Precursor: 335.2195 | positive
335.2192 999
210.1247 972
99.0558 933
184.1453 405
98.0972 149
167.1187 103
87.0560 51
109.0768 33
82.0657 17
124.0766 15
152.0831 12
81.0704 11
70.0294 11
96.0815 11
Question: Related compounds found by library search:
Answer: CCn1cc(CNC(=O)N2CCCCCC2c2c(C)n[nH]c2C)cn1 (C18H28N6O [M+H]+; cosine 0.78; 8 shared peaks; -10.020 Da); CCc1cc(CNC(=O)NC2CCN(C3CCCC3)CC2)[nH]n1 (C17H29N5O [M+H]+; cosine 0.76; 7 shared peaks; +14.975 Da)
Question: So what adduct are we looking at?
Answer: [M+H]+
Question: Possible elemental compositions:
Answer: C16H26N6O2 (+1.5 ppm), C15H31ClN4O2 (-4.0 ppm), C17H31FO5 (-10.0 ppm); 22 CHNOPSFCl formulas within 10 ppm
Question: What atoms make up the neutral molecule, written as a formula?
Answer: C16H26N6O2
Question: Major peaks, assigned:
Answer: 210.1247 C10H16N3O2+; 184.1453 C9H18N3O+; 167.1187 C9H15N2O+; 109.0768 C6H9N2+; 99.0558 C4H7N2O+; 98.0972 C6H12N+; 87.0560 C3H7N2O+
Question: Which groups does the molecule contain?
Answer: urea; piperidine; pyrazole
Question: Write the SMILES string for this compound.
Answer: Cn1cc(CCNC(=O)N2CCC(CN3CCNC3=O)CC2)cn1
Question: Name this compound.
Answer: N-[2-(1-methyl-1H-pyrazol-4-yl)ethyl]-4-[(2-oxoimidazolidin-1-yl)methyl]piperidine-1-carboxamide
Question: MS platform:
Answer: Bruker timsTOF Pro 2
Question: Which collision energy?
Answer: 20/40/60 eV combined
Question: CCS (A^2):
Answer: 170.1
